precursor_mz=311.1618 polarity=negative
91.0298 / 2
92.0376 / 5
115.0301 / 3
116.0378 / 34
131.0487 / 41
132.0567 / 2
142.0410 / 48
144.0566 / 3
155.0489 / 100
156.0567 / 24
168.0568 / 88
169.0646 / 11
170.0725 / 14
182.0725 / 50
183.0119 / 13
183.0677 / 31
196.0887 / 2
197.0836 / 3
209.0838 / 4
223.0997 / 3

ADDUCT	[M-H]-
FORMULA	C16H20N6O
GROUPS	tertiary amine, benzene ring, morpholine, imidazole
SMILES	CC1CN(Cc2cn(-c3ccc4nc[nH]c4c3)nn2)CC(C)O1
INSTRUMENT	Orbitrap ID-X
COLLISION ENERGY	60% (normalized)
